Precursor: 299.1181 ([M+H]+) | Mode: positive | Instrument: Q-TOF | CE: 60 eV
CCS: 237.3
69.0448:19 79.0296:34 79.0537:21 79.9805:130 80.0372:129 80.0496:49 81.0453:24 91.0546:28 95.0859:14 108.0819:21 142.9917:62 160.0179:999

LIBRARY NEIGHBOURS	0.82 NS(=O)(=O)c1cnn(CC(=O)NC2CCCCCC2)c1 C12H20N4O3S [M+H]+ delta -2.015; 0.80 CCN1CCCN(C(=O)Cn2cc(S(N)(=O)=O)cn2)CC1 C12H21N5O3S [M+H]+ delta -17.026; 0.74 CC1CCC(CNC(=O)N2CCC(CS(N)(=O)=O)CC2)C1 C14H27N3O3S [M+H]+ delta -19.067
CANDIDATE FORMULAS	C14H19ClF4 (-1.1 ppm), C12H18N4O3S (+2.9 ppm), C11H23ClN2O3S (-3.2 ppm), C13H19N2O4P (+8.7 ppm), C12H21ClF2N2S (+8.8 ppm); 38 CHNOPSFCl formulas within 10 ppm
FORMULA	C12H18N4O3S
FRAGMENTS	142.9917 C4H3N2O2S+; 80.0372 C4H4N2+; 79.9805 H2NO2S+
SMILES	CC1(C)C2CN(C(=O)Cn3cc(S(N)(=O)=O)cn3)CC21
